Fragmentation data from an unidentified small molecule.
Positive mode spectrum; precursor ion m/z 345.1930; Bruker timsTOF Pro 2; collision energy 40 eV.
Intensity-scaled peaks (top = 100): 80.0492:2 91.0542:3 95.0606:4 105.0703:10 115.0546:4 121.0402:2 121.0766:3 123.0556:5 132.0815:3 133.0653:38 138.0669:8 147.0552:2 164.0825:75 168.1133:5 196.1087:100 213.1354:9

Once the [M+H]+ adduct is accounted for, M = 345.1930 - 1.0073 = 344.1857 Da.
Within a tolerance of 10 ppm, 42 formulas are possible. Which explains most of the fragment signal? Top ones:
C11H24N10OS +0.6 ppm, 100%
C18H24N4O3 +2.6 ppm, 100%
C12H25N8O2P +5.6 ppm, 100%
C11H21FN10O2 +7.0 ppm, 100%
Coverage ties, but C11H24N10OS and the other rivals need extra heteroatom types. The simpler C18H24N4O3 is right (+2.6 ppm; RDBE 9).
Which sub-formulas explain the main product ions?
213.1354 C9H17N4O2+, loss of C9H8O
196.1087 C9H14N3O2+, loss of C9H11NO
164.0825 C8H10N3O+, loss of C10H15NO2
133.0653 C9H9O+, loss of C9H16N4O2
105.0703 C8H9+, loss of C10H16N4O3
So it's COCCn1nc(C)c(NC(=O)NC2c3ccccc3CC2O)c1C, which fits C18H24N4O3.
